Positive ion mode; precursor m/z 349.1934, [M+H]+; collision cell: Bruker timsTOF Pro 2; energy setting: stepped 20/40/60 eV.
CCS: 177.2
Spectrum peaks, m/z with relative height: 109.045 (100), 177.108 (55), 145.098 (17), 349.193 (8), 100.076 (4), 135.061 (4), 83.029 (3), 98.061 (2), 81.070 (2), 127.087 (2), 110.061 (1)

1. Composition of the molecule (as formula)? C19H25FN2O3
2. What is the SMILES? NC(=O)C1(O)CCN(C(=O)C2(c3ccc(F)cc3)CCCCC2)CC1
